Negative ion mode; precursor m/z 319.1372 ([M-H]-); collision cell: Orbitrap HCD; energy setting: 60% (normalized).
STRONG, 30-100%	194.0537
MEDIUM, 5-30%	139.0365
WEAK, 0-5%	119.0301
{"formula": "C16H18F2N4O", "precursor_ion": "C16H17F2N4O-", "fragments": "194.0537 C9H6F2N3-", "groups": "amide; secondary amine; benzene ring; pyrrolidine; pyrazole; aryl fluoride", "smiles": "O=C(CCC1CCNC1)Nc1cc(-c2cc(F)cc(F)c2)[nH]n1", "name": "N-[5-(3,5-difluorophenyl)-1H-pyrazol-3-yl]-3-(pyrrolidin-3-yl)propanamide"}
